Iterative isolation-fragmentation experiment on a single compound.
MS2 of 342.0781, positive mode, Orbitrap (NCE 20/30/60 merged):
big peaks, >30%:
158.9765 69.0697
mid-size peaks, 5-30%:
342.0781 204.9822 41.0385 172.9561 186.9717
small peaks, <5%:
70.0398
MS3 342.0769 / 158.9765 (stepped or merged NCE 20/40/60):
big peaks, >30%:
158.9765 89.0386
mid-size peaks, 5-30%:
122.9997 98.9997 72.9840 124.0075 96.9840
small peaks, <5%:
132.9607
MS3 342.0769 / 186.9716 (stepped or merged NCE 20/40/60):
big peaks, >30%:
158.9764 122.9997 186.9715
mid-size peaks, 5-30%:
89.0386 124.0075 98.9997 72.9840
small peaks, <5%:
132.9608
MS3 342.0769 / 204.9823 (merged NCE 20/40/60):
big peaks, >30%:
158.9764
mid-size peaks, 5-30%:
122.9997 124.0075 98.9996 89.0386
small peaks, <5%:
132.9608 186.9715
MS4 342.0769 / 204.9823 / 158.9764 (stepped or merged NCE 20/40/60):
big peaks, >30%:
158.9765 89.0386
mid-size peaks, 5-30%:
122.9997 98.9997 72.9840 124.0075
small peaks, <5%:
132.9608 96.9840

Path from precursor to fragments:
C15H18Cl2N3O2+, minus C8H13N3O2 gives C7H5Cl2+
C15H18Cl2N3O2+, minus C7H13N3O gives C8H5Cl2O+
C15H18Cl2N3O2+, minus C7H11N3 gives C8H7Cl2O2+, minus CH2O2 gives C7H5Cl2+
Adduct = [M+H]+
Formula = C15H17Cl2N3O2
Name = Propiconazole
Smiles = CCCC1COC(Cn2cncn2)(c2ccc(Cl)cc2Cl)O1
